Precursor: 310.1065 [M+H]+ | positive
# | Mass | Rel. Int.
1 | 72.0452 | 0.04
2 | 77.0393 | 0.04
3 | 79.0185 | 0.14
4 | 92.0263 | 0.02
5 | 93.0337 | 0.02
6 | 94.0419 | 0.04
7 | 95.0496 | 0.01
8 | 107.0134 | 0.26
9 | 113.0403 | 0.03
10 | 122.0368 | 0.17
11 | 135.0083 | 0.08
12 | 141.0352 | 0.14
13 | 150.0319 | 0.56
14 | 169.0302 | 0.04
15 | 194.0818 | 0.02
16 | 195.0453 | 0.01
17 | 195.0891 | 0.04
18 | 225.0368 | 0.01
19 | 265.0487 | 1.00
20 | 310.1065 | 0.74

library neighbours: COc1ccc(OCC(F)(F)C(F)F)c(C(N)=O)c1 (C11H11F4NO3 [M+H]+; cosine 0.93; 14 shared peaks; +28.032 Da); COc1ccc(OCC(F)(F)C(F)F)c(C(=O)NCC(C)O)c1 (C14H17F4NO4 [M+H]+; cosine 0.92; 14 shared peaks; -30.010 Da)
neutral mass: 309.0988
formula: C13H15F4NO3
fragments: 265.0487 C11H9F4O3+; 195.0891 C10H13NO3+; 72.0452 C3H6NO+
name: 5-methoxy-N,N-dimethyl-2-(2,2,3,3-tetrafluoropropoxy)benzamide
smiles: COc1ccc(OCC(F)(F)C(F)F)c(C(=O)N(C)C)c1
instrument: Bruker timsTOF Pro 2
collision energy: stepped 20/40/60 eV
ccs: 160.6
